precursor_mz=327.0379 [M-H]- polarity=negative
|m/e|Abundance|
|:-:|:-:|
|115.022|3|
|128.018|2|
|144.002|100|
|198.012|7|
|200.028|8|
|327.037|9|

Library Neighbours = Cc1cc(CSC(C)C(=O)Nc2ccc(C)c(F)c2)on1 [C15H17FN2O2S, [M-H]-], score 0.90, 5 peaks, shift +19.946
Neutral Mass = 328.0449
Formula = C14H14ClFN2O2S
Fragments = 200.028 C9H8ClFNO-, 198.012 C9H6ClFNO-, 144.002 C6H4ClFN-
Smiles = Cc1cc(CSC(C)C(=O)Nc2ccc(F)cc2Cl)on1
Instrument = Bruker timsTOF Pro 2
Collision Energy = 20 eV
Ccs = 169.9
